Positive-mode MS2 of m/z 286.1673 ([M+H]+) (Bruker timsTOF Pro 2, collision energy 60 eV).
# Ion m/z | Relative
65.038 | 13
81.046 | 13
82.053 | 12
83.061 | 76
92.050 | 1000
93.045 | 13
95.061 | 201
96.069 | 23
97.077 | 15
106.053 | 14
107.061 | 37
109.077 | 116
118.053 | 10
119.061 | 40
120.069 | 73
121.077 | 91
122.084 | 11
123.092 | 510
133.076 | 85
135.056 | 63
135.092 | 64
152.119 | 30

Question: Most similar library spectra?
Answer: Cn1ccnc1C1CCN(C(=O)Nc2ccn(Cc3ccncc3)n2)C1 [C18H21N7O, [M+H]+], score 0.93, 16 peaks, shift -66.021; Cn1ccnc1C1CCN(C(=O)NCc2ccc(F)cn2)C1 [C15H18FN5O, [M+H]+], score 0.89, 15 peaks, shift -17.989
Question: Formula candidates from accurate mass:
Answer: C15H19N5O (+3.7 ppm), C11H24FNO6 (+4.4 ppm), C15H27NS2 (+5.4 ppm); 14 CHNOPSFCl formulas within 10 ppm
Question: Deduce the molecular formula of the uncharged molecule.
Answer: C15H19N5O
Question: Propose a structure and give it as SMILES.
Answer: Cn1ccnc1C1CCN(C(=O)NCc2ccccn2)C1
